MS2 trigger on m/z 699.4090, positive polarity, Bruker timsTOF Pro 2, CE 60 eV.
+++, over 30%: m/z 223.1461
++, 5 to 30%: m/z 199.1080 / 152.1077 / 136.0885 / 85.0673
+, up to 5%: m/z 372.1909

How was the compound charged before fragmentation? [2M+H]+
Molecular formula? C18H27N3O4
Inferred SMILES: COc1ccc(CCNC(=O)C(C)NC(=O)NCC2CCCO2)cc1
